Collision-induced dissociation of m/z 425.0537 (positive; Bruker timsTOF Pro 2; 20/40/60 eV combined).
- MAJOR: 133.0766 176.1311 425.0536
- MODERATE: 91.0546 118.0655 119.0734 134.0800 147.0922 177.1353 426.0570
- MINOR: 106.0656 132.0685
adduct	[M+H]+
formula	C18H21BrN2O3S
rdbe	9
smiles	CCCN1Cc2cccc(NS(=O)(=O)c3cc(Br)cc(OC)c3)c2C1
